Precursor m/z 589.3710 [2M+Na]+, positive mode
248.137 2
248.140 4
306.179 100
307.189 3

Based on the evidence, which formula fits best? C14H25N3O3. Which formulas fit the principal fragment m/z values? 306.179 C14H25N3NaO3+, 248.140 C13H18N3O2+. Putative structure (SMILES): CC(C)N1C(=O)NC2CN(C(=O)CC(C)(C)O)CCC21. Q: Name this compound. (3aR,7aS)-5-(3-hydroxy-3-methylbutanoyl)-1-(propan-2-yl)-octahydro-1H-imidazo[4,5-c]pyridin-2-one. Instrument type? Bruker timsTOF Pro 2. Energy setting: 40 eV. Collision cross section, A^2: 230.5.
